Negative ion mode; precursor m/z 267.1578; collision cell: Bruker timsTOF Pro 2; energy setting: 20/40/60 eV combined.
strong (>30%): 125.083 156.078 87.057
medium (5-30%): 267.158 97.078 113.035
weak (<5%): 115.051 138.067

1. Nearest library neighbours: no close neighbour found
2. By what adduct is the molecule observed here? [M-H]-
3. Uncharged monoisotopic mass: 268.1648
4. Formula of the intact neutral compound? C11H20N6O2
5. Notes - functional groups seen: amide
6. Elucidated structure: CC(NC(=O)C(C)n1nnnc1C(C)(C)C)C(N)=O
